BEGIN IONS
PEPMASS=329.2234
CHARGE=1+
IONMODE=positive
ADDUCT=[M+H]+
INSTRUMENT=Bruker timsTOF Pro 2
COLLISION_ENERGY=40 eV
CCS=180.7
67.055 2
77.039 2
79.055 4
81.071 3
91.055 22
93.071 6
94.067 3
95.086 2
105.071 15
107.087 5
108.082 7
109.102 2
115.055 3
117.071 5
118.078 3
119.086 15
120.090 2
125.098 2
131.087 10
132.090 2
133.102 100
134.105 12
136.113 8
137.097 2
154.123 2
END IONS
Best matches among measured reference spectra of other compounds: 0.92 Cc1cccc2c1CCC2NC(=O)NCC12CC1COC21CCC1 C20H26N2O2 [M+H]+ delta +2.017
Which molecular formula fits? C20H28N2O2
Product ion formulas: 133.102 C10H13+, 131.087 C10H11+, 119.086 C9H11+, 105.071 C8H9+, 91.055 C7H7+
Identify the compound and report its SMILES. Cc1cccc(C(C)NC(=O)NCC23CC2COC32CCC2)c1C
